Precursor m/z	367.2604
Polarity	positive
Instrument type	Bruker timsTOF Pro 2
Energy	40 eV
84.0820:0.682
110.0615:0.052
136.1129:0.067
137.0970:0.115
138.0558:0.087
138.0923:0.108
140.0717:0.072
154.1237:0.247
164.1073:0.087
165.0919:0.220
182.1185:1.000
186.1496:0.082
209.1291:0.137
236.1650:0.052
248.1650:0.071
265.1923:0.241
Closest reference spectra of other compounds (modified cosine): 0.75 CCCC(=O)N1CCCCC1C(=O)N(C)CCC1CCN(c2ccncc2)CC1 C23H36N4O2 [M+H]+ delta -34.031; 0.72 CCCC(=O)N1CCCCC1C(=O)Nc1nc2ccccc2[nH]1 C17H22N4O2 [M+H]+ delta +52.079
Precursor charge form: [M+H]+
Formula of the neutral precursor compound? C20H34N2O4
Major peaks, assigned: 265.1923 C15H25N2O2+, 182.1185 C10H16NO2+, 165.0919 C10H13O2+, 154.1237 C9H16NO+, 84.0820 C5H10N+
Any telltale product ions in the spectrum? 84.0820 = tetrahydropyridinium (piperidine type)
Name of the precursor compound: 6-(2-methylpropyl)-4-{4-[(oxolan-2-yl)methoxy]piperidine-1-carbonyl}piperidin-2-one
Elucidated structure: CC(C)CC1CC(C(=O)N2CCC(OCC3CCCO3)CC2)CC(=O)N1
